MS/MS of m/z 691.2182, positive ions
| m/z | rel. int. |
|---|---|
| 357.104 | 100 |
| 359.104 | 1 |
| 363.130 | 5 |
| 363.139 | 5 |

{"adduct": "[2M+Na]+", "neutral_mass": "334.1140", "formula": "C14H17F3N2O4", "instrument": "Bruker timsTOF Pro 2", "collision_energy": "20 eV", "ccs": "251.6"}
